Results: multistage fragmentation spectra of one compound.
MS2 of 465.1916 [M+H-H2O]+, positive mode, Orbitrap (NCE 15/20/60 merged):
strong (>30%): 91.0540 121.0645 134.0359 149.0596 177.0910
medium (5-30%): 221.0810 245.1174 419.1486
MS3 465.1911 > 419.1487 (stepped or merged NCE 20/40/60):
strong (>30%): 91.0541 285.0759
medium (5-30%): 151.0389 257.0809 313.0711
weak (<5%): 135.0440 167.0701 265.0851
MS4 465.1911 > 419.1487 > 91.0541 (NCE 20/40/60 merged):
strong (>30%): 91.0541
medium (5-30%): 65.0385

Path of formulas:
C27H29O7+ -(C2H6O)-> C25H23O6+ -(C18H16O6)-> C7H7+
{"formula": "C27H30O8", "smiles": "CCOC(=O)C(Oc1ccccc1OC)C(O)c1cc(OC)c(OCc2ccccc2)c(OC)c1"}
